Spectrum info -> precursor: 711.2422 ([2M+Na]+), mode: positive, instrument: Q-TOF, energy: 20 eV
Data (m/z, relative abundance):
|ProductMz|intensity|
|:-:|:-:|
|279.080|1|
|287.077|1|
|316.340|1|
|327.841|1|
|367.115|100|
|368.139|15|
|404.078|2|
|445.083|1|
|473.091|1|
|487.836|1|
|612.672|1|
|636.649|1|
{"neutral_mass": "344.1260", "formula": "C15H16F4N4O", "rdbe": "8"}
